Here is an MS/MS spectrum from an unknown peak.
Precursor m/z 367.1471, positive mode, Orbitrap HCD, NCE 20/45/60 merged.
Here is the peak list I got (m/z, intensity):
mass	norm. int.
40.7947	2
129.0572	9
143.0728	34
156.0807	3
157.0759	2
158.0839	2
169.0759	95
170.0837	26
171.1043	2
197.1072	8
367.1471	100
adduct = [M+H]+
neutral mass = 366.1402
precursor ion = C21H23N2O2S+
fragments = 197.1072 C13H13N2+, 170.0837 C11H10N2+, 169.0759 C11H9N2+, 129.0572 C9H7N+
formula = C21H22N2O2S
groups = sulfone, benzene ring, pyridine, pyrrolidine
smiles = Cc1ccc(S(=O)(=O)c2cnc3ccccc3c2N2CCCC2)cc1C
